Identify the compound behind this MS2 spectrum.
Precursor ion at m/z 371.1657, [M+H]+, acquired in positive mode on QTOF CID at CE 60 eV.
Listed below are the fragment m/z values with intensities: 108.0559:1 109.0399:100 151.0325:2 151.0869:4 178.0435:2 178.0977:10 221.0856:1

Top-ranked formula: C18H22N6OS
2D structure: Cc1cc(C(=O)N2CCN(c3ncnc4ccsc34)CC2)nn1C(C)C
